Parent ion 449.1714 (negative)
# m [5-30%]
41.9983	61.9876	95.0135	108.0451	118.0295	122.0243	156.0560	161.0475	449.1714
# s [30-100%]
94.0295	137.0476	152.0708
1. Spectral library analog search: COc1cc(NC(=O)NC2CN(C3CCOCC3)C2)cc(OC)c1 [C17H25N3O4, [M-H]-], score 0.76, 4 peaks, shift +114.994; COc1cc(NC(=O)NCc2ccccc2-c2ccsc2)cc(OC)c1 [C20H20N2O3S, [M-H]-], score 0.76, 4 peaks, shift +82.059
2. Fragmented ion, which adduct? [M-H]-
3. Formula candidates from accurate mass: C13H33Cl2N8O3P (-0.8 ppm), C16H32ClFN2O9 (+1.4 ppm), C19H37Cl2FO4S (+2.9 ppm), C26H22N6O2 (-3.9 ppm), C15H27FN8O5S (-5.0 ppm); 113 CHNOPSFCl formulas within 5 ppm
4. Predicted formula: C26H22N6O2
5. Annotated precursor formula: C26H21N6O2-
6. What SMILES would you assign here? COc1cc(OC)cc(-n2c(N)c(-c3nc4ccccc4n3C)c3nc4ccccc4nc32)c1
7. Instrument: Orbitrap ID-X, MSn scans merged into one pseudo-MS2
8. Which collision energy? merged NCE 20/40/45/60
